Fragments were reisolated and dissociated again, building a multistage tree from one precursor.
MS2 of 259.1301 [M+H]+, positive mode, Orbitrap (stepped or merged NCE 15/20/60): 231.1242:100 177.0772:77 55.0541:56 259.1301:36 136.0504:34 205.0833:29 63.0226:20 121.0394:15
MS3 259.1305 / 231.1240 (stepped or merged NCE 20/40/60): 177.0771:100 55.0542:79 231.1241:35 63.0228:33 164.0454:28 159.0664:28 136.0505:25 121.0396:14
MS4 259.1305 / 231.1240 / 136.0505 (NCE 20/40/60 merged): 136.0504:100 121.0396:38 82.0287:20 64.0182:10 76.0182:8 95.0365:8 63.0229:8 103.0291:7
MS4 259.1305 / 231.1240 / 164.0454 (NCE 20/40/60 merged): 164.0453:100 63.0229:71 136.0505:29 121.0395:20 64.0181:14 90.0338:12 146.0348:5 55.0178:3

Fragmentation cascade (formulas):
C12H15N6O+, minus N2 gives C12H15N4O+
FORMULA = C12H14N6O
SMILES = CN(C(=O)c1ccc(-c2nn[nH]n2)cn1)C1CCC1
